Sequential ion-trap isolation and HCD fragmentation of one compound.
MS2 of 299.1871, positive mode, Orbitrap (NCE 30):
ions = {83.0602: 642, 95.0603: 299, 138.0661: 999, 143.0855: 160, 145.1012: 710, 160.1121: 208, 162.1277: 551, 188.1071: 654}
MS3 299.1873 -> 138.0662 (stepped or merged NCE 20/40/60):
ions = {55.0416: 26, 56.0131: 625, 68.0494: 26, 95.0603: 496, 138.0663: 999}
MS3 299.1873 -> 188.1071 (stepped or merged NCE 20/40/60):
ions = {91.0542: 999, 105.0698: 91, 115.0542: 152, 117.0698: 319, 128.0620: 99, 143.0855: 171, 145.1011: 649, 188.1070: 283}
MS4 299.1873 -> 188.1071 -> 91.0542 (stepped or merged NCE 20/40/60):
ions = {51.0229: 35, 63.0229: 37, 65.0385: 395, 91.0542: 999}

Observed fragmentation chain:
C17H23N4O+ -(C11H15N)-> C6H8N3O+
C17H23N4O+ -(C5H9N3)-> C12H14NO+ -(C5H7NO)-> C7H7+
PRECURSOR_TYPE: [M+H]+
Which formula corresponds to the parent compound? C17H22N4O
Elucidated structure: Cn1nccc1CNC(=O)N1CCC(Cc2ccccc2)C1
